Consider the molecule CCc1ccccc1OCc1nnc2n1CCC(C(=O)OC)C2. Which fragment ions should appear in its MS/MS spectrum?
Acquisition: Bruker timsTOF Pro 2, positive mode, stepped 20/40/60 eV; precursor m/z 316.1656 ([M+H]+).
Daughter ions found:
78.035 Th / 3, 95.062 Th / 3, 134.072 Th / 18, 136.088 Th / 88, 162.067 Th / 3, 180.077 Th / 8, 194.093 Th / 17, 195.101 Th / 100, 288.135 Th / 2, 316.167 Th / 84
Collision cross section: 175.6
